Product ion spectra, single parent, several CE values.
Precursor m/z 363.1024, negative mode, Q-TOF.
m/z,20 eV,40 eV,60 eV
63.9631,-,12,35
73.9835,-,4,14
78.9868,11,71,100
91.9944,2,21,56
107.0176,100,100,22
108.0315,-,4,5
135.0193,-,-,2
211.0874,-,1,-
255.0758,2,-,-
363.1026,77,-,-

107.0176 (C3H7O2S-) is most intense at low collision energy but is overtaken by 78.9868 (CH3O2S-) at high collision energy.
Adduct	[M-H]-
Formula	C17H20N2O5S
Smiles	COc1cc(C)ccc1Oc1ccc(NC(=O)C(C)S(C)(=O)=O)cn1
